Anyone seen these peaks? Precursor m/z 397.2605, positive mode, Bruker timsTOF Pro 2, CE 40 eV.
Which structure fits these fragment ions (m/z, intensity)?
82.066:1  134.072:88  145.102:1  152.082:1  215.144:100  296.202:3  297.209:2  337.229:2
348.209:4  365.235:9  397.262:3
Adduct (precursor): [M+H]+
Which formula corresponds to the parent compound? C23H32N4O2
Give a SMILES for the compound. COCc1nc2n(n1)CC(NC(=O)c1ccc3c(c1)C(C)(C)CCC3(C)C)CC2
